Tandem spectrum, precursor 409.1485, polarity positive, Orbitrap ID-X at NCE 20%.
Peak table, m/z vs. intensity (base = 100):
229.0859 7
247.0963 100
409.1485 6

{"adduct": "[M+H]+", "formula": "C20H24O9", "smiles": "COc1cc(OC2OC(CO)C(O)C(O)C2O)cc2cc(C)c(C(C)=O)c(O)c12", "name": "Tinnevellin glucoside"}
